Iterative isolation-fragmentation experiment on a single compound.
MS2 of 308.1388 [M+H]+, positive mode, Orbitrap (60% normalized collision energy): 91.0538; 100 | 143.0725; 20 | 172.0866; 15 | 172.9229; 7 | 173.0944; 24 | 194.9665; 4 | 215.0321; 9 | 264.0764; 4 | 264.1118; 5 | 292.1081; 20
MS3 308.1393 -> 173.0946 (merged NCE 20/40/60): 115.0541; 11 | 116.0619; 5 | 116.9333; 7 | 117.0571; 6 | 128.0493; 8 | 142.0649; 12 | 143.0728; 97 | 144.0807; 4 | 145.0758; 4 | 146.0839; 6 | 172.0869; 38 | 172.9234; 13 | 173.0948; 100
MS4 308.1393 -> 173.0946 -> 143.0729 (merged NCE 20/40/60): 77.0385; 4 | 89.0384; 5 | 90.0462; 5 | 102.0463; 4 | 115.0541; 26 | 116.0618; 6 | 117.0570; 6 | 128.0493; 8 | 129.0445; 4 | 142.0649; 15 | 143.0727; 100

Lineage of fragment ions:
C18H18N3O2+ -(C8H7O2)-> C10H11N3+ -(H2N2)-> C10H9N+
1. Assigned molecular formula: C18H17N3O2
2. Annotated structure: COc1cc(O)ccc1C1Nc2ccccc2-c2cc(C)nn21
